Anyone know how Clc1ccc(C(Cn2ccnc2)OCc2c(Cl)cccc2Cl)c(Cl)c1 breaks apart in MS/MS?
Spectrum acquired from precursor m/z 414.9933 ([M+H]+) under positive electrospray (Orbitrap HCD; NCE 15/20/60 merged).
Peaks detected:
**30-100%** 158.9764 [C7H5Cl2+]
**5-30%** 69.0446 [C3H5N2+] 119.0856 414.9939 [C18H15Cl4N2O+]
**0-5%** 122.9996 [C7H4Cl+] 227.0142 [C10H9Cl2N2+]
